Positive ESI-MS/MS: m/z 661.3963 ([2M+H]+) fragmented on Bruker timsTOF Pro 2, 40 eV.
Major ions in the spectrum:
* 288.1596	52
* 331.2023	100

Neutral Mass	330.1943
Precursor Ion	C38H53N4O6+
Fragments	331.2023 C19H27N2O3+; 288.1596 C17H22NO3+
Formula	C19H26N2O3
Rdbe	8
Groups	amide; lactam; benzene ring; pyrrolidine
Smiles	CN1CC(C(=O)N2CCC(OCCCc3ccccc3)C2)CC1=O
Name	1-methyl-4-[3-(3-phenylpropoxy)pyrrolidine-1-carbonyl]pyrrolidin-2-one
